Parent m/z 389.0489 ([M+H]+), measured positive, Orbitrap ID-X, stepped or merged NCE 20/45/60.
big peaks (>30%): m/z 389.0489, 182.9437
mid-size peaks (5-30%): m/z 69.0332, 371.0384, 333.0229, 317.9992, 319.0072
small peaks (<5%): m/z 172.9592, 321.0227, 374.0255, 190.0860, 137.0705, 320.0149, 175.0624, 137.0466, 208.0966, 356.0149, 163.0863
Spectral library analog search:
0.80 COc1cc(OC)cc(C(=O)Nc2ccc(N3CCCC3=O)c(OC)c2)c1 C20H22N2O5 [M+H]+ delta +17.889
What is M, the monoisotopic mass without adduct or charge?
388.0423
What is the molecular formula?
C18H17BrN2O3
How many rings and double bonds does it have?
11
Resolved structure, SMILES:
c1cc(N2CCCC2=O)c(OC)cc1NC(=O)c1cccc(Br)c1
